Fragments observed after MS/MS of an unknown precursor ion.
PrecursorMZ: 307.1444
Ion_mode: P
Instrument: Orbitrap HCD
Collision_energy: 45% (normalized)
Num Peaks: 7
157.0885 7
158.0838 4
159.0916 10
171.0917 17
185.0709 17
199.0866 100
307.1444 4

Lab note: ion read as [M+H]+, so M = 307.1444 - 1.0073 = 306.1371 Da.
Even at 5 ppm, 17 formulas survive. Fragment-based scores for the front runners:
C10H20FN6O2P +0.6 ppm, 94%
C19H18N2O2 +1.0 ppm, 100%
C9H16F2N8O2 +2.3 ppm, 100%
C16H19FN2O3 -2.8 ppm, 100%
C7H21F2N6O3P -3.1 ppm, 93%
Coverage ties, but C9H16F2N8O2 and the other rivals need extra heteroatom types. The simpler C19H18N2O2 is right (+1.0 ppm; RDBE 12).
Diagnostic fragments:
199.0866 C12H11N2O+, loss of C7H8O
185.0709 C11H9N2O+, loss of C8H10O
171.0917 C11H11N2+, loss of C8H8O2
159.0916 C10H11N2+, loss of C9H8O2
158.0838 C10H10N2+, loss of C9H9O2
Explained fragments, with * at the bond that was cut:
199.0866 *CC(=O)Nc1cccc2nc(C)ccc12
185.0709 *C(=O)Nc1cccc2nc(C)ccc12
159.0916 *Nc1cccc2nc(C)ccc12
158.0838 *Nc1cccc2nc(C)ccc12
Output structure Cc1cccc(OCC(=O)Nc2cccc3nc(C)ccc23)c1, formula C19H18N2O2.
